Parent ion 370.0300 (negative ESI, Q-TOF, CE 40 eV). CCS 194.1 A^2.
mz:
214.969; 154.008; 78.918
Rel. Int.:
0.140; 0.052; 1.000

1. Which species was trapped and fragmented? [M-H]-
2. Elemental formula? C15H18BrNO5
3. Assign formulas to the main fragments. 78.918 Br-
4. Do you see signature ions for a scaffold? 78.918 = bromide
5. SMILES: O=C(O)C1CCN(C(=O)c2cc(OC)c(Br)c(OC)c2)CC1
